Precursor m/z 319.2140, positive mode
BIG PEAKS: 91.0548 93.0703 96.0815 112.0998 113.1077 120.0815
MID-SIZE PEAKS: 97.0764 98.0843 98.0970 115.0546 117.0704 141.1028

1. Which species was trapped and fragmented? [M+H]+
2. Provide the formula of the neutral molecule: C17H26N4O2
3. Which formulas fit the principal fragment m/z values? 120.0815 C8H10N+; 112.0998 C6H12N2+; 96.0815 C6H10N+; 93.0703 C7H9+; 91.0548 C7H7+
4. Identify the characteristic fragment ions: 91.0548 = benzyl/tropylium
5. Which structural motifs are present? amide; secondary amine; urea; benzene ring; piperazine
6. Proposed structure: Cc1cccc(C(CC(=O)N2CC(C)NC(C)C2)NC(N)=O)c1
7. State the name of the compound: [3-(3,5-dimethylpiperazin-1-yl)-1-(3-methylphenyl)-3-oxopropyl]urea
8. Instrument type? Bruker timsTOF Pro 2
9. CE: 60 eV
10. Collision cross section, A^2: 180.4
